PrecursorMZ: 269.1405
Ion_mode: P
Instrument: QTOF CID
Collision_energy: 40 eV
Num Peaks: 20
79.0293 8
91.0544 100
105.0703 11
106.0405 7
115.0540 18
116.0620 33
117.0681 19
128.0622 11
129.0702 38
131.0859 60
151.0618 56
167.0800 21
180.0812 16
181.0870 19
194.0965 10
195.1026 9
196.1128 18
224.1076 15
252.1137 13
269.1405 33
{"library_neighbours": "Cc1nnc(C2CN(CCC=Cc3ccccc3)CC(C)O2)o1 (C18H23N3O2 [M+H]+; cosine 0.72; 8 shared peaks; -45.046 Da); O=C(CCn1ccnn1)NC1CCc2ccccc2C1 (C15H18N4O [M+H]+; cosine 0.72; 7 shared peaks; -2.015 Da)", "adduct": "[M+H]+", "formula": "C15H16N4O", "fragments": "151.0618 C6H7N4O+, 131.0859 C10H11+, 91.0544 C7H7+", "diagnostic_ions": "91.0544 = benzyl/tropylium", "smiles": "NC(=O)c1ccc(N2CCc3ccccc3CC2)nn1"}
